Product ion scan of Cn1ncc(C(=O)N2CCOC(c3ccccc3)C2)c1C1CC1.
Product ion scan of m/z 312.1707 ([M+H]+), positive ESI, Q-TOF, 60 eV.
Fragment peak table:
149.0717 (222) (C8H9N2O+)
123.0560 (77) (C6H7N2O+)
121.0770 (1000) (C7H9N2+)
105.0459 (794) (C6H5N2+)
104.0511 (46) (C7H6N+)
94.0662 (580)
93.0583 (248) (C6H7N+)
93.0458 (120) (C5H5N2+)
92.0504 (80) (C6H6N+)
91.0555 (113) (C7H7+)
80.0507 (479)
77.0398 (139) (C6H5+)
CCS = 175.8
